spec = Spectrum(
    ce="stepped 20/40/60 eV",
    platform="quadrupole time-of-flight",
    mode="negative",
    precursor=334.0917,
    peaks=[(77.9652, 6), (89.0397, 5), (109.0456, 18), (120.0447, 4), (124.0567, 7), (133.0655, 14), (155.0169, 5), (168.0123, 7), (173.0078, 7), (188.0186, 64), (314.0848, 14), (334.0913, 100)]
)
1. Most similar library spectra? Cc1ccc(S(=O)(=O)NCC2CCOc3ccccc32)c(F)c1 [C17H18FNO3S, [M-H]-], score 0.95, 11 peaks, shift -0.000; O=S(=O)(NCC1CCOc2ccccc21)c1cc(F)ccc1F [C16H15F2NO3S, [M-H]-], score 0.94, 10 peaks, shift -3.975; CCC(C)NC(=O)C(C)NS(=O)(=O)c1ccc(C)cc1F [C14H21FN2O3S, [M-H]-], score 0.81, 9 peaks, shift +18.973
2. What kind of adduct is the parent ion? [M-H]-
3. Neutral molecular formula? C17H18FNO3S
4. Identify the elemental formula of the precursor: C17H17FNO3S-
5. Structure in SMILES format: Cc1cccc(F)c1S(=O)(=O)NCC1CCOc2ccccc21
